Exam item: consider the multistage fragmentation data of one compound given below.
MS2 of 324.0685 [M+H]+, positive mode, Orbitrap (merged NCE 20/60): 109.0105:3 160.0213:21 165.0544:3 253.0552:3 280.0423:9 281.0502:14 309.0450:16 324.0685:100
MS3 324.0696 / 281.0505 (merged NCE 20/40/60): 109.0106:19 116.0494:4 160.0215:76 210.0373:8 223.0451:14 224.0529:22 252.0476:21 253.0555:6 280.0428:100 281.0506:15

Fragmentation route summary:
C18H14NO3S+, minus C2H3O gives C16H11NO2S+
Formula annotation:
C18H13NO3S
Resolved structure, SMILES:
CCc1cc2c(=O)c(-c3nc4ccccc4s3)coc2cc1O
